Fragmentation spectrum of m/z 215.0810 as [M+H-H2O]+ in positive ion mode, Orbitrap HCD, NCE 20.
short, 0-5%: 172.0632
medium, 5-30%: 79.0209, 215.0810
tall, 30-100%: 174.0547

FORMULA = C12H12N2O3
NAME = 1-(2-methoxy-5-methylphenyl)-1H-pyrazole-3-carboxylic acid
SMILES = COc1ccc(C)cc1-n1ccc(C(=O)O)n1
